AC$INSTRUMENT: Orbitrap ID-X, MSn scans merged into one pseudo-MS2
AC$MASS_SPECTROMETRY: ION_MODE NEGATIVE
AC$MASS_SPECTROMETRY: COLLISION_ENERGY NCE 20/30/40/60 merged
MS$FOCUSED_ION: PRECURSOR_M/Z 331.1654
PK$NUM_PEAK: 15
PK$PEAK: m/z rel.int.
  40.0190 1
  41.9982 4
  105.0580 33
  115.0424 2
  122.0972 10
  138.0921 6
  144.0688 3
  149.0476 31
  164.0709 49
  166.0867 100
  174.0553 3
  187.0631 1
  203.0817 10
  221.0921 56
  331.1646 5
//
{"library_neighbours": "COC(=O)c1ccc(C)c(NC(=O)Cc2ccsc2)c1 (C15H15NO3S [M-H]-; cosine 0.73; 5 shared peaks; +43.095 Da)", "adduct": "[M-H]-", "formula": "C18H24N2O4", "fragments": "221.0921 C11H13N2O3-; 166.0867 C9H12NO2-; 164.0709 C9H10NO2-", "smiles": "COC(=O)c1ccc(NC(=O)CNC(=O)C2CCCCC2)c(C)c1", "name": "Methyl 4-(2-(cyclohexanecarboxamido)acetamido)-3-methylbenzoate"}
